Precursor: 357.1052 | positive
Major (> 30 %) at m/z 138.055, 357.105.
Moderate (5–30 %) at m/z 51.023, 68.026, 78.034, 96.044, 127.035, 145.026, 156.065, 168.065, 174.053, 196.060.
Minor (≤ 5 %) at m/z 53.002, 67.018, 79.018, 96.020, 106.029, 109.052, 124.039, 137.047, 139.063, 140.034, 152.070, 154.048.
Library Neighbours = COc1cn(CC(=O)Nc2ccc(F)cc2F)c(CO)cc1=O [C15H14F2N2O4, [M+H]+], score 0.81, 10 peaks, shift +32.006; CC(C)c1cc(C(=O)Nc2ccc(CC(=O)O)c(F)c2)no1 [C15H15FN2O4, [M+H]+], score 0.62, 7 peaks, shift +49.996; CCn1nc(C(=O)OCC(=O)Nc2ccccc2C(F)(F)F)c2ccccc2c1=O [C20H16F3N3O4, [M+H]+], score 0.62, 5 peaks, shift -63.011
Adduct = [M+H]+
Neutral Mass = 356.0984
Candidate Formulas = C16H15F3N2O4 (-1.3 ppm), C11H18F6N2O2S (-3.9 ppm), C10H21Cl2F3N4O2 (-4.1 ppm); 55 CHNOPSFCl formulas within 5 ppm
Formula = C16H15F3N2O4
Precursor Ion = C16H16F3N2O4+
Smiles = COc1cn(CC(=O)Nc2cccc(C(F)(F)F)c2)c(CO)cc1=O
Instrument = Orbitrap ID-X, MSn scans merged into one pseudo-MS2
Collision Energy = NCE 20/40/45/60 merged
